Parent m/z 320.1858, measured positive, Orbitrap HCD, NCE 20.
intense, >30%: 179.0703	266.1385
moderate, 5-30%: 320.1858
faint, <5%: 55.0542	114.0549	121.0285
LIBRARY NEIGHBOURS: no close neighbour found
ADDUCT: [M+H]+
NEUTRAL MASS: 319.1784
FORMULA: C18H25NO4
RDBE: 7
SMILES: COCCOc1ccc(C(=O)N2CCC(OCC3CC3)C2)cc1
